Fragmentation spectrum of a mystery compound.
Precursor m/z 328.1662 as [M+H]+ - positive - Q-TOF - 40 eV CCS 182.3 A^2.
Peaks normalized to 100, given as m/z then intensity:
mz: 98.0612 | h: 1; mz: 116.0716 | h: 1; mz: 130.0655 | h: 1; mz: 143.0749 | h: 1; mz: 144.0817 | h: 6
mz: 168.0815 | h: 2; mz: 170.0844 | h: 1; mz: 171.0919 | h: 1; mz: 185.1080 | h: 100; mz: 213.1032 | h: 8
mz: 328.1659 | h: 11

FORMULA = C18H21N3O3
SMILES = C1CC(C(=O)O)CN1C(=O)Cc1c(C)nn(-c2ccccc2)c1C
